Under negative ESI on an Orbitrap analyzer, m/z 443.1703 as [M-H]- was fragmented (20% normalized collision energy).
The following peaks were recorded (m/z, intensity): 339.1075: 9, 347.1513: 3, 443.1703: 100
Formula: C23H23F3N4O2
Smiles: COc1ccc(C2CC(C(F)(F)F)n3ncc(C(=O)NCCc4ccccc4)c3N2)cc1
